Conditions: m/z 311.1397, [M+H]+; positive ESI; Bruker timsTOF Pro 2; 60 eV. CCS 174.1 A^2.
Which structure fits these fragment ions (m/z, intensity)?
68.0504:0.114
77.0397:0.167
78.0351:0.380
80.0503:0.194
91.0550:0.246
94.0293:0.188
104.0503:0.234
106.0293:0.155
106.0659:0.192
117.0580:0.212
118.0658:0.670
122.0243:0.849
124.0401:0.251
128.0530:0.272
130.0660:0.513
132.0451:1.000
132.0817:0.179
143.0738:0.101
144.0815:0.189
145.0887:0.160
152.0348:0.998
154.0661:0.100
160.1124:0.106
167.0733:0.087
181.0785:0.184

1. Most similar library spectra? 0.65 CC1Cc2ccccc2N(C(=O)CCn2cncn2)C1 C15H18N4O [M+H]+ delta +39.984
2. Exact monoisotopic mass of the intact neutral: 310.1317
3. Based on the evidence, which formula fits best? C18H18N2O3
4. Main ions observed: 152.0348 C7H6NO3+, 132.0451 C8H6NO+, 122.0243 C6H4NO2+
5. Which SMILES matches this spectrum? O=C(O)c1cncc(C(=O)N2CCCCCc3ccccc32)c1
6. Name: 5-(1,2,3,4,5,6-hexahydro-1-benzazocine-1-carbonyl)pyridine-3-carboxylic acid
